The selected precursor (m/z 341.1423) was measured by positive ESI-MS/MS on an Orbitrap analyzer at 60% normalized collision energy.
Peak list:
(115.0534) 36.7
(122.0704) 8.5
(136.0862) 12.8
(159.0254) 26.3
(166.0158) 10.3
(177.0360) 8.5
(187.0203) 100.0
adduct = [M+H]+
formula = C18H20N4OS
groups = amide; benzene ring; thiophene
smiles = CC(C)C(Cn1nccn1)NC(=O)c1ccc(-c2ccsc2)cc1
